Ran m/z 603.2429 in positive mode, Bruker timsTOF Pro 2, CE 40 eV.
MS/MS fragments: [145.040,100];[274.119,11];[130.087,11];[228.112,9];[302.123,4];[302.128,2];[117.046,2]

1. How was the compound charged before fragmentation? [2M+H]+
2. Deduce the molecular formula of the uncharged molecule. C14H15N5O3
3. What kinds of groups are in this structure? carboxylic acid, amide, benzene ring, pyrrolidine
4. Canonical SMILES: CC1(C(=O)O)CCN(C(=O)c2ccc(-n3cnnn3)cc2)C1
